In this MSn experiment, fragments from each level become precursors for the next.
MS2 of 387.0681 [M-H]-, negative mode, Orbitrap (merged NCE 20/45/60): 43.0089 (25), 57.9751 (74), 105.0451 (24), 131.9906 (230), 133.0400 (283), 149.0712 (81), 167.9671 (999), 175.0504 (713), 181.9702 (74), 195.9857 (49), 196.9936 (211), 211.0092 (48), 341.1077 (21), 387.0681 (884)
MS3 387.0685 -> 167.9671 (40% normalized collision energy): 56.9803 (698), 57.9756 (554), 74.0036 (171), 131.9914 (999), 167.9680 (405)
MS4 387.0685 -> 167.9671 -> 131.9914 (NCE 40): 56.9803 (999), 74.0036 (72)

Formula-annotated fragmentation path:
C18H16ClN4O2S- -(C11H13N3O2)-> C7H3ClNS- -(ClH)-> C7H2NS-
Formula	C18H17ClN4O2S
Smiles	CC(=O)Nc1ccc(NC(=O)CN(C)c2nc3c(Cl)cccc3s2)cc1
